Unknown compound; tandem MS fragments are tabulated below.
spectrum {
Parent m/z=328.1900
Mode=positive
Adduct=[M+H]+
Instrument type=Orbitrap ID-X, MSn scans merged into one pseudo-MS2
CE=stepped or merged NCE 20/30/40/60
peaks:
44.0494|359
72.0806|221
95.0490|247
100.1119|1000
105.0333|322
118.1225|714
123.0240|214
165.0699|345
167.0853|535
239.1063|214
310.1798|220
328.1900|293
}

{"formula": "C20H25NO3", "groups": "ester, alcohol, tertiary amine, benzene ring", "name": "Benactyzine", "smiles": "CCN(CC)CCOC(=O)C(O)(c1ccccc1)c1ccccc1"}
